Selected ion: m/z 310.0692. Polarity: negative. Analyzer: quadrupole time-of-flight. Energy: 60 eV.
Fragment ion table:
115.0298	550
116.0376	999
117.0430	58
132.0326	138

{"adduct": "[M-H]-", "neutral_mass": "311.0762", "candidate_formulas": "C13H17N3O2S2 (+0.8 ppm), C9H18Cl2F3N3O (-4.6 ppm), C10H18ClF4NOS (+10.0 ppm); 62 CHNOPSFCl formulas within 10 ppm", "formula": "C13H17N3O2S2", "fragments": "116.0376 C7H4N2-, 115.0298 C7H3N2-", "smiles": "CC1SCCN(S(=O)(=O)c2c[nH]c3ncccc23)C1C"}
